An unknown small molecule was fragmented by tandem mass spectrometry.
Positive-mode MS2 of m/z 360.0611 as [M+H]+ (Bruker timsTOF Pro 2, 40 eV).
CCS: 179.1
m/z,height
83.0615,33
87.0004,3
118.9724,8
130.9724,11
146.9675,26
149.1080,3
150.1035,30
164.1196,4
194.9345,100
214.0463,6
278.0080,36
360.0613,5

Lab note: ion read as [M+H]+, so M = 360.0611 - 1.0073 = 359.0538 Da.
We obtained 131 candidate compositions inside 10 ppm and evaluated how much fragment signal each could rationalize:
C10H19FN3O4PS2 -0.1 ppm, 100%
C9H15F2N5O4S2 +1.3 ppm, 100%
C14H18ClN3O2S2 +2.6 ppm, 100%
Although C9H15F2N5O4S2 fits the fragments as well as C14H18ClN3O2S2 does, the formula is C14H18ClN3O2S2 (+2.6 ppm, RDBE 7).
Taking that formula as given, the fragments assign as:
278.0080 C10H13ClNO2S2+, loss of C4H6N2
194.9345 C5H4ClO2S2+, loss of C9H15N3
150.1035 C8H12N3+, loss of C6H7ClO2S2
130.9724 C5H4ClS+, loss of C9H15N3O2S
118.9724 C4H4ClS+, loss of C10H15N3O2S
83.0615 C4H7N2+, loss of C10H12ClNO2S2
Fragment-to-structure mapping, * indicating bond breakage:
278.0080 *C1CCCCN1S(=O)(=O)c1cc(C)c(Cl)s1
194.9345 *S(=O)(=O)c1cc(C)c(Cl)s1
150.1035 *N1CCCCC1c1ccnn1*
130.9724 *c1cc(C)c(Cl)s1
The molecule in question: 1-[(5-chloro-4-methylthiophen-2-yl)sulfonyl]-2-(1-methyl-1H-pyrazol-5-yl)piperidine (C14H18ClN3O2S2), SMILES Cc1cc(S(=O)(=O)N2CCCCC2c2ccnn2C)sc1Cl.
